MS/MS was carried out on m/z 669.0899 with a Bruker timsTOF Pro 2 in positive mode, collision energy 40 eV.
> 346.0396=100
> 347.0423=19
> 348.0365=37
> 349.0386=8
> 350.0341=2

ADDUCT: [2M+Na]+
FORMULA: C14H14ClN3O2S
